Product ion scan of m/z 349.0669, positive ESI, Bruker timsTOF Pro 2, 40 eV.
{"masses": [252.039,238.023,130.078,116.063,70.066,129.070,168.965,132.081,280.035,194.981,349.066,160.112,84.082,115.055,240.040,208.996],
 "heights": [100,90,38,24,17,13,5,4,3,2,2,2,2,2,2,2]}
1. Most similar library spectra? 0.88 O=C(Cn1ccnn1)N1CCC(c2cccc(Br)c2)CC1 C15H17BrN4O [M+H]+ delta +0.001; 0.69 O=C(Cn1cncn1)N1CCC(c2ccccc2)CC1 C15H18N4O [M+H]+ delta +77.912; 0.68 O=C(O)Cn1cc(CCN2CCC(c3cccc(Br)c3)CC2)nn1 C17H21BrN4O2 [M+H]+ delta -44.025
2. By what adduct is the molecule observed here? [M+H]+
3. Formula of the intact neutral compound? C15H17BrN4O
4. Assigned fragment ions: 252.039 C12H15BrN+, 238.023 C11H13BrN+, 130.078 C10H10+
5. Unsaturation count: 9
6. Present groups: amide, benzene ring, piperidine, aryl bromide
7. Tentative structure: O=C(Cn1ccnn1)N1CCC(c2ccccc2Br)CC1
